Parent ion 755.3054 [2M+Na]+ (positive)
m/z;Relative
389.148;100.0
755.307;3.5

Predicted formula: C21H22N2O4. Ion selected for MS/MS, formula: C42H44N4NaO8+. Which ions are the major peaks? 389.148 C21H22N2NaO4+. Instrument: Bruker timsTOF Pro 2. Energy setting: stepped 20/40/60 eV. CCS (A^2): 250.8.
